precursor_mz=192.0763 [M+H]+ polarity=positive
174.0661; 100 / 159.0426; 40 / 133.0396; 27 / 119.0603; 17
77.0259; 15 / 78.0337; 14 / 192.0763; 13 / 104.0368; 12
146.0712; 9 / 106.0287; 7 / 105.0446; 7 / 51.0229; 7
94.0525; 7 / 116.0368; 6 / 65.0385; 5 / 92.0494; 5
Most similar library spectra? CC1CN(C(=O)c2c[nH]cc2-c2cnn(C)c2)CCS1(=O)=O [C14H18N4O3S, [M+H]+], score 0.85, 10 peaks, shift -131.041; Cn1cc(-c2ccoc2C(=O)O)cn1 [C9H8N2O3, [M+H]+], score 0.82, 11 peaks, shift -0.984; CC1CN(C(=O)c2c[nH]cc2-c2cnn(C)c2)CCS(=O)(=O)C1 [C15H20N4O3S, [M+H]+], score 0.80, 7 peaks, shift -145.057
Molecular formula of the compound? C9H9N3O2
Major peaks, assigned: 174.0661 C9H8N3O+; 159.0426 C8H5N3O+; 146.0712 C8H8N3+; 116.0368 C7H4N2+; 78.0337 C5H4N+; 77.0259 C5H3N+; 51.0229 C4H3+
Losses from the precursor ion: H2O (water) to 174.0661; CH2O2 (formic acid (or H2O + CO)) to 146.0712
In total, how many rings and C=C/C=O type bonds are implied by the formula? 7
Best-matching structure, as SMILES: Cn1cc(-c2c[nH]cc2C(=O)O)cn1
Instrument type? Orbitrap ID-X, MSn scans merged into one pseudo-MS2
CE: NCE 20/30/40/60 merged
